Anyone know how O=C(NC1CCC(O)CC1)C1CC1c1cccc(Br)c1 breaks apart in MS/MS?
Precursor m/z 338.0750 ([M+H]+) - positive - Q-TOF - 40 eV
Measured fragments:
m/z: 79.0548; int: 8; annotation: C6H7+
m/z: 81.0701; int: 20; annotation: C6H9+
m/z: 84.0446; int: 4; annotation: C4H6NO+
m/z: 98.0967; int: 3; annotation: C6H12N+
m/z: 115.0551; int: 4; annotation: C9H7+
m/z: 116.0626; int: 19; annotation: C9H8+
m/z: 117.0707; int: 6; annotation: C9H9+
m/z: 118.0774; int: 6; annotation: C9H10+
m/z: 143.0734; int: 3; annotation: C10H9N+
m/z: 144.0577; int: 100; annotation: C10H8O+
m/z: 161.0841; int: 8; annotation: C10H11NO+
m/z: 168.9655; int: 7; annotation: C7H6Br+
m/z: 240.0028; int: 8; annotation: C10H11BrNO+
CCS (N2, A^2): 181.9
